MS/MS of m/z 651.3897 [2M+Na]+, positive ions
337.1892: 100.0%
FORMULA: C19H26N2O2
FRAGMENTS: 337.1892 C19H26N2NaO2+
INSTRUMENT: Bruker timsTOF Pro 2
COLLISION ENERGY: 60 eV
CCS: 255.5
